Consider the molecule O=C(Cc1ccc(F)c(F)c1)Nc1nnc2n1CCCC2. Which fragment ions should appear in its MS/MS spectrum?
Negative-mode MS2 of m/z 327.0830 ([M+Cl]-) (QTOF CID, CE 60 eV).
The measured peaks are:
data = {
    127.0369: (100.0, "C7H5F2-"),
    153.0156: (39.1, "C8H3F2O-"),
    137.0829: (25.4, "C6H9N4-"),
    107.0306: (23.5, "C7H4F-"),
    113.0008: 8.4
}
Collision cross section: 239.1
